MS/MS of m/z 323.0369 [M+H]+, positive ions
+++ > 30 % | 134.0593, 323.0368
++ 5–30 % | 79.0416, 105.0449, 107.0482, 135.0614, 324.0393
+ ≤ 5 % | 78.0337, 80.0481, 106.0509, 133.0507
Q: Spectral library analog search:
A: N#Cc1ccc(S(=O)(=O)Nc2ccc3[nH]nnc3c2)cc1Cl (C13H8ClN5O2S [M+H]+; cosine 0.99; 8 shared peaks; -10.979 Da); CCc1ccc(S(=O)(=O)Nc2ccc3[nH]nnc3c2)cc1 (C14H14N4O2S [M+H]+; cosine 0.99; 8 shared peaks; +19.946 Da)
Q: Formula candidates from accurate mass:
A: C13H11ClN4O2S (+1.6 ppm), C12H13Cl2FN2O3 (+2.8 ppm), C11H7F5N4S (-4.8 ppm), C10H6F4N4O4 (-9.0 ppm); 105 CHNOPSFCl formulas within 10 ppm
Q: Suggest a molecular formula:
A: C13H11ClN4O2S
Q: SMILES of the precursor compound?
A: Cc1ccc(S(=O)(=O)Nc2ccc3[nH]nnc3c2)c(Cl)c1
Q: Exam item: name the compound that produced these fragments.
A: N-(1H-1,2,3-benzotriazol-5-yl)-2-chloro-4-methylbenzene-1-sulfonamide
Q: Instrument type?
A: Bruker timsTOF Pro 2
Q: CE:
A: stepped 20/40/60 eV
Q: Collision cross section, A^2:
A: 174.8
